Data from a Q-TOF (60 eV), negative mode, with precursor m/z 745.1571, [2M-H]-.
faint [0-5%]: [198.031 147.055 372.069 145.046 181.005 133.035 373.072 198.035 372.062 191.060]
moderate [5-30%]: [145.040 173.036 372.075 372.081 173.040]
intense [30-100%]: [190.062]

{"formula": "C18H16ClN3O4", "smiles": "O=C(O)CC(NC(=O)Cn1c(=O)[nH]c2ccccc21)c1cccc(Cl)c1"}
